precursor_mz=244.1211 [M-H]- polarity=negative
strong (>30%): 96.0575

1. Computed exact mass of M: 245.1277
2. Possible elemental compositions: C12H15N5O (+2.9 ppm), C10H20N3O2P (-3.8 ppm), C12H23NS2 (+4.8 ppm), C7H15F4N5 (+8.2 ppm), C11H19NO5 (+8.4 ppm); 8 CHNOPSFCl formulas within 10 ppm
3. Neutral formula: C12H15N5O
4. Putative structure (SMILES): Cc1nc(C)n(CCC(=O)Nc2cccnc2)n1
5. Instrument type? Bruker timsTOF Pro 2
6. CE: 40 eV
7. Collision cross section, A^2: 160.2
